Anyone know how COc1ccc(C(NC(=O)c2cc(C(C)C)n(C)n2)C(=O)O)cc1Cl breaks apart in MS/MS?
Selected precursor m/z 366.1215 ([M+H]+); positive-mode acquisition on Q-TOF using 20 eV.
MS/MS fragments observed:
**major (> 30 %)** 199.016
**moderate (5–30 %)** 151.087	168.114	320.116
**minor (≤ 5 %)** 164.048	171.021	321.112
CCS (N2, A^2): 192.5
